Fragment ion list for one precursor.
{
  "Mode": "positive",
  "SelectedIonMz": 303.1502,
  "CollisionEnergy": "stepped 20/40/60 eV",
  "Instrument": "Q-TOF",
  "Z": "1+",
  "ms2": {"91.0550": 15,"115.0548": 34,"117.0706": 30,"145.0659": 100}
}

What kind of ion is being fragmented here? [M+H]+. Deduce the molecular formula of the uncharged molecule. C20H18N2O. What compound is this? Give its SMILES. N#Cc1cccc(C2(NC(=O)c3ccc4c(c3)CCC4)CC2)c1.
